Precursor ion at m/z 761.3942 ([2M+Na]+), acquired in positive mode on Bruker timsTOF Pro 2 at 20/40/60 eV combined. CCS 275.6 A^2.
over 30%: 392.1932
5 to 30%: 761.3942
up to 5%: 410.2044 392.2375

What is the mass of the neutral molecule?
369.2028
Based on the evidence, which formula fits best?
C19H26F3N3O
